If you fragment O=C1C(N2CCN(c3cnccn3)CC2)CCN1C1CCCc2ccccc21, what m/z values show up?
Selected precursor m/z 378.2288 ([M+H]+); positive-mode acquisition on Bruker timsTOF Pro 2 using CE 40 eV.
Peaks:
248.151:100[C12H18N5O+] 203.130:35[C11H15N4+] 191.130:422[C10H15N4+] 148.088:73[C8H10N3+] 131.086:999[C10H11+] 127.087:40[C6H11N2O+] 122.072:205[C6H8N3+] 91.055:92[C7H7+]
Ion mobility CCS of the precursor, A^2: 197.0
